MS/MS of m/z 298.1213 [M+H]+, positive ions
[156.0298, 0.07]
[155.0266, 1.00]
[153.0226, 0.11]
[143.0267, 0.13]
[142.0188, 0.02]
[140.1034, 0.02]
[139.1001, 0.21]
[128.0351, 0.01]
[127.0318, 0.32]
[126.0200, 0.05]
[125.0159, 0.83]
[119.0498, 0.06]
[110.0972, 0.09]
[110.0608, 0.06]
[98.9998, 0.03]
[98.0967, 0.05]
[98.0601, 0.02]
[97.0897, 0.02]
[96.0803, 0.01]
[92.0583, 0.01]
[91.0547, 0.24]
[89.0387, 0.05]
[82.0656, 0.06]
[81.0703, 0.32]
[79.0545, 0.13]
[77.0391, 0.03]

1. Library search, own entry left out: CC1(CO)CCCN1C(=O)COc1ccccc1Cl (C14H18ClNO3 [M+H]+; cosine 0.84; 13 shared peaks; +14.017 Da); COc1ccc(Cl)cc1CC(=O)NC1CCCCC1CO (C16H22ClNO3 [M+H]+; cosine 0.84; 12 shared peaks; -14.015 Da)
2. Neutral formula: C15H20ClNO3
3. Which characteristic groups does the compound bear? amide, alcohol, benzene ring, aryl chloride
4. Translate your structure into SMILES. Cc1cc(OCC(=O)NC2CCCC2CO)ccc1Cl
5. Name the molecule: 2-(4-chloro-3-methylphenoxy)-N-[2-(hydroxymethyl)cyclopentyl]acetamide
6. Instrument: Bruker timsTOF Pro 2
7. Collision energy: 40 eV
8. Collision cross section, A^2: 173.0
